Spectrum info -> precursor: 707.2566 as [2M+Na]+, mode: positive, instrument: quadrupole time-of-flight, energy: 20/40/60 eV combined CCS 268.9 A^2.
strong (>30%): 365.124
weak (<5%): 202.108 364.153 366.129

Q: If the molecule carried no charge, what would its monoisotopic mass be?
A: 342.1328
Q: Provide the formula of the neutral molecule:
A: C17H18N4O4
